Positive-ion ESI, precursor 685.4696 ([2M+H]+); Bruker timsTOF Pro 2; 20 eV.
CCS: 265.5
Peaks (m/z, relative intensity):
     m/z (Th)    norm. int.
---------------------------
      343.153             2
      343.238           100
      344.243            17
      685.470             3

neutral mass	342.2307
formula	C21H30N2O2
fragments	343.238 C21H31N2O2+
rdbe	8
